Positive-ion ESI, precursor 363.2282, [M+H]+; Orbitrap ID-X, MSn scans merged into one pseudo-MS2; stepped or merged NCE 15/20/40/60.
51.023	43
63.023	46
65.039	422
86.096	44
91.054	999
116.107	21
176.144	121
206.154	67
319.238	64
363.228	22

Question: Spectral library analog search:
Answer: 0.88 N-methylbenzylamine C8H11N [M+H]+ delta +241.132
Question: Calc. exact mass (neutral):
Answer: 362.2206
Question: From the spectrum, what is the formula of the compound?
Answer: C20H30N2O4
Question: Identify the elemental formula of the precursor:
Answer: C20H31N2O4+
Question: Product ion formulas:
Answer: 176.144 C12H18N+; 91.054 C7H7+; 65.039 C5H5+
Question: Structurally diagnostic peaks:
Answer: 91.054 = benzyl/tropylium, 86.096 = leucine/isoleucine immonium
Question: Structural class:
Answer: Amino acids, peptides, and analogues
Question: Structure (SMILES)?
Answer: c1ccccc1COC(=O)NC(C(=O)NC(C=O)CC(C)C)C(C)CC
Question: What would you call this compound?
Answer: Z-Ile-Leu-aldehyde
